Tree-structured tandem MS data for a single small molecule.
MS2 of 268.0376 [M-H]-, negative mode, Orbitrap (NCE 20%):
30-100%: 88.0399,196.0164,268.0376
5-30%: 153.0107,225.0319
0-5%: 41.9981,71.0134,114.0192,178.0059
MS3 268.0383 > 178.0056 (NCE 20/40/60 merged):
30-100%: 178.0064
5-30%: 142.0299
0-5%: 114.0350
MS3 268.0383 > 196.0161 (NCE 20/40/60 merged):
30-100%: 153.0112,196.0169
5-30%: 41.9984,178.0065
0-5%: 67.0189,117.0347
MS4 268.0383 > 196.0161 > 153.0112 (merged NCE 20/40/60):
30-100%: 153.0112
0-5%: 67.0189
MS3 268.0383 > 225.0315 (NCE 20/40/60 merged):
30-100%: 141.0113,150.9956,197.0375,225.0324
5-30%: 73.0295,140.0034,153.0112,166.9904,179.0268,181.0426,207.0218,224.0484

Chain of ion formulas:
C12H11ClNO4- -(C3H6O3)-> C9H5ClNO-
C12H11ClNO4- -(C3H4O2)-> C9H7ClNO2- -(CHNO)-> C8H6ClO-
C12H11ClNO4- -(CHNO)-> C11H10ClO3-
1. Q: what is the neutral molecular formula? C12H12ClNO4
2. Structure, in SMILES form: O=C(O)CCNC(=O)C1Cc2cc(Cl)ccc2O1
3. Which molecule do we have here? 3-[(5-chloro-2,3-dihydro-1-benzofuran-2-yl)formamido]propanoic acid
